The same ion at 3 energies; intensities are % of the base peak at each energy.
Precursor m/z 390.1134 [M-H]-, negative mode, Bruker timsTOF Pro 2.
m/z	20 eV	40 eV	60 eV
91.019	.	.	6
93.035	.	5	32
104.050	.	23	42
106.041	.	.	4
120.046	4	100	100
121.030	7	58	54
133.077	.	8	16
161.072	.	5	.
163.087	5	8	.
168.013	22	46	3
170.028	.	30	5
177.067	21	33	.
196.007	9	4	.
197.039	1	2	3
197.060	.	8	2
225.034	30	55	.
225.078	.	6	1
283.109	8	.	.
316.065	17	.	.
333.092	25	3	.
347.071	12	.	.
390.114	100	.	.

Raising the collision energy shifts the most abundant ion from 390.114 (C18H20N3O5S-) to 120.046 (C7H6NO-).
Q: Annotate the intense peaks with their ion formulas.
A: 347.071 C16H15N2O5S-; 333.092 C16H17N2O4S-; 316.065 C16H14NO4S-; 225.034 C9H9N2O3S-; 177.067 C9H9N2O2-; 170.028 C7H8NO2S-; 168.013 C7H6NO2S-; 133.077 C8H9N2-
Q: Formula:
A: C18H21N3O5S
Q: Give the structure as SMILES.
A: CNS(=O)(=O)c1ccc(CNC(=O)N(C)Cc2ccc3c(c2)OCO3)cc1
